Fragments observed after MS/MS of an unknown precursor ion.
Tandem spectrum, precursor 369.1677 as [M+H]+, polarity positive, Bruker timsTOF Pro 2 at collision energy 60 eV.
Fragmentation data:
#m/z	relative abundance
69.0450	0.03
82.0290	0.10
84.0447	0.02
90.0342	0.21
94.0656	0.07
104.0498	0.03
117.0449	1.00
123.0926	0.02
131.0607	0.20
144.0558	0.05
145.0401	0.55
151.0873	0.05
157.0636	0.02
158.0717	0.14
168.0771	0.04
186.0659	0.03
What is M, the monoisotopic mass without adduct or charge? 368.1597
PRECURSOR_FORMULA: C18H21N6O3+
Annotate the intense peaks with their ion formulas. 186.0659 C10H8N3O+; 168.0771 C7H10N3O2+; 158.0717 C9H8N3+; 145.0401 C8H5N2O+; 144.0558 C8H6N3+; 117.0449 C7H5N2+; 82.0290 C4H4NO+
Peak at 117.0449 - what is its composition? C7H5N2+
Which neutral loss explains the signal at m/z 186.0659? C8H13N3O2
Empirical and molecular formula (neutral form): C18H20N6O3
Sum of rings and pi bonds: 12
What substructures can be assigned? amide; aniline nitrogen; pyridine; pyrrolidine; pyrazole; pyrimidine
Proposed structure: Cn1c(N2CCC(NC(=O)c3ccn4nccc4c3)C2)cc(=O)n(C)c1=O
